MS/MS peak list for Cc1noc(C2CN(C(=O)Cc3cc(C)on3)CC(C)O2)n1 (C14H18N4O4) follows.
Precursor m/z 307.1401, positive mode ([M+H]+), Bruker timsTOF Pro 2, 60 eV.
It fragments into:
> 70.066|13.8 C4H8N+
> 72.081|45.2 C4H10N+
> 78.035|7.0 C5H4N+
> 82.030|7.3 C4H4NO+
> 83.024|20.7 C3H3N2O+
> 96.045|100.0 C5H6NO+
> 100.077|29.1 C5H10NO+
> 124.040|45.3 C6H6NO2+
